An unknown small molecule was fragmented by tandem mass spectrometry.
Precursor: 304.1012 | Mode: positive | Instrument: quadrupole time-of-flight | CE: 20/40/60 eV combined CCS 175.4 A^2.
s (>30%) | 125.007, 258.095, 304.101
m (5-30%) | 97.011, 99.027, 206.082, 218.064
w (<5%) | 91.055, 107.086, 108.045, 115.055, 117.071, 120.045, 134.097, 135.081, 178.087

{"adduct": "[M+H]+", "formula": "C16H17NO3S", "groups": "carboxylic acid, amide, benzene ring, thiophene", "smiles": "C(=O)(Nc1ccc(C(C)(C)C(=O)O)cc1)c1cscc1C"}
